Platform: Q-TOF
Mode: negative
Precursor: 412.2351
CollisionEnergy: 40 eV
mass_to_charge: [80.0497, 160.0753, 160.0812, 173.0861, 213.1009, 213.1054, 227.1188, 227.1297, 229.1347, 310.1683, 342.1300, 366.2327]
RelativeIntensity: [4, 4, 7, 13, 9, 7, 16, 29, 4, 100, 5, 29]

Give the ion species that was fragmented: [M+HCOO]-. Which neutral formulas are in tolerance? C17H34FNO6 (-0.3 ppm), C21H29N5O (-0.9 ppm), C15H34ClN5O3 (+5.1 ppm), C13H30FN7O4 (+7.0 ppm), C18H32F3NO3 (+9.4 ppm); 22 CHNOPSFCl formulas within 10 ppm. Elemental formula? C21H29N5O. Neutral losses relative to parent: CH2O2 (formic acid from the adduct) to 366.2327. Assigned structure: CC(C)(C)n1cc(CN(Cc2ccc(C(=O)NC3CC3)cc2)C2CC2)nn1.
